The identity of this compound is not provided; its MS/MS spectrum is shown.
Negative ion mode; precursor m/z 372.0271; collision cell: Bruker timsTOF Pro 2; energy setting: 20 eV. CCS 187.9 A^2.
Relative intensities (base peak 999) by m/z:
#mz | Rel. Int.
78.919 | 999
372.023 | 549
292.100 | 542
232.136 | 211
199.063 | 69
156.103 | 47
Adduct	[M-H]-
Formula	C15H20BrNO3S
Smiles	OC(=O)CCC1CCCN(C(=O)C(C)c2ccc(Br)s2)C1
